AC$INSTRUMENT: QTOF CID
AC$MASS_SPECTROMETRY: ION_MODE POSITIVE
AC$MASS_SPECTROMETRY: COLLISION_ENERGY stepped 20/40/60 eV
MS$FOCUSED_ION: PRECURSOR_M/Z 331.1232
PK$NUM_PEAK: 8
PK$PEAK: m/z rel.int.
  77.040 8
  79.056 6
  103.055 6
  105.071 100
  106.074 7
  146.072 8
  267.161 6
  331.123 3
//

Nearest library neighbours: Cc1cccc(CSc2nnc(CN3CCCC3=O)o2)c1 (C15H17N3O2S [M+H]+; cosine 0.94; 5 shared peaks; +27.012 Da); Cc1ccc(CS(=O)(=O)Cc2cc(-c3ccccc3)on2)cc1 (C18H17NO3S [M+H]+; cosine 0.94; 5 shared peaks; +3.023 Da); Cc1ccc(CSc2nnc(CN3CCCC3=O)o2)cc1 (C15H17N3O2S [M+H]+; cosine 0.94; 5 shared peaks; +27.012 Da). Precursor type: [M+H]+. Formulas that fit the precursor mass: C13H16F6N2O (-2.3 ppm), C16H18N4O2S (+2.7 ppm), C9H18F3N6O2P (-6.6 ppm), C13H24F2O3S2 (+7.4 ppm), C21H18N2S (-9.5 ppm); 69 CHNOPSFCl formulas within 10 ppm. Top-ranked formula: C16H18N4O2S. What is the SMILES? n1cccc(C#N)c1NCCNS(=O)(=O)Cc1ccccc1C.
